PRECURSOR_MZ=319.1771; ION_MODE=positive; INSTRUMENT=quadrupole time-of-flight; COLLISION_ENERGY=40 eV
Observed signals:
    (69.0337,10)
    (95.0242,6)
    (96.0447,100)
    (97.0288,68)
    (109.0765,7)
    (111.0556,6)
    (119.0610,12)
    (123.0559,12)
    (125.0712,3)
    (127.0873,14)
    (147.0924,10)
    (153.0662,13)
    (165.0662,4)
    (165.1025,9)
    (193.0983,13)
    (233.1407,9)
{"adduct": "[M+H]+", "formula": "C16H22N4O3", "smiles": "CCn1nccc1C1OCCC1C(=O)N(C)Cc1cc(C)on1"}
